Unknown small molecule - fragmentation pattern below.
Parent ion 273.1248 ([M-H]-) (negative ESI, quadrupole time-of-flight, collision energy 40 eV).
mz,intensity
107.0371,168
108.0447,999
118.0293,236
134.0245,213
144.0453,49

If [M-H]- is correct, the neutral compound is 273.1248 + 1.0073 = 274.1321 Da.
10 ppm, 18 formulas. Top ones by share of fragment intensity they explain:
C15H18N2O3 +1.2 ppm, 100%
C8H18N8OS -1.3 ppm, 97%
C8H15FN8O2 +6.8 ppm, 100%
Equal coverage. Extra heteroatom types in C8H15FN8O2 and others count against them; C15H18N2O3 stands (+1.2 ppm, RDBE 8).
Taking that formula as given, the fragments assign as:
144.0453 C9H6NO-, loss of C6H11NO2
134.0245 C7H4NO2-, loss of C8H13NO
118.0293 C7H4NO-, loss of C8H13NO2
108.0447 C6H6NO-, loss of C9H11NO2
107.0371 C6H5NO-, loss of C9H12NO2
Q: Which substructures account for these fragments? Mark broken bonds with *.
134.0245 *Oc1ccccc1NC(*)=O
118.0293 *C(=O)Nc1ccccc1*
108.0447 *Nc1ccccc1O*
107.0371 *Nc1ccccc1O*
Solution: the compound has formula C15H18N2O3 and SMILES CC1(CNC(=O)CC2Oc3ccccc3NC2=O)CC1.
Closely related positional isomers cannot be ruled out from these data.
